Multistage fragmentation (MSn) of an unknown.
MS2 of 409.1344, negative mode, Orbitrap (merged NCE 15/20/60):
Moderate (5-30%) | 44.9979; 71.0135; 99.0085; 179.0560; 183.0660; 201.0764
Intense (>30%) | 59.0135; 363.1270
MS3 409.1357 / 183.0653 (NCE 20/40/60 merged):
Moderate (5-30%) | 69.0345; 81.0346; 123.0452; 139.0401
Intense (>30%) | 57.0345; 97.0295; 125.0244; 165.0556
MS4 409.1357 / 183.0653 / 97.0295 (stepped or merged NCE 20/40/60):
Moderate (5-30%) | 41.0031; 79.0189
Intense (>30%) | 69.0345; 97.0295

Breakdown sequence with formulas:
C16H25O12-, minus C7H14O8 gives C9H11O4-, minus C4H6O2 gives C5H5O2-
adduct: [M+HCOO]-
formula: C15H24O10
class: Terpene glycosides
np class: Terpenoids / Monoterpenoids / Iridoids monoterpenoids
smiles: O1C=CC2(O)C(O)CC(C)(O)C2C1OC1OC(CO)C(O)C(O)C1O
name: Harpagide
reported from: Scrophularia ningpoensis, Harpagophytum procumbens, among others
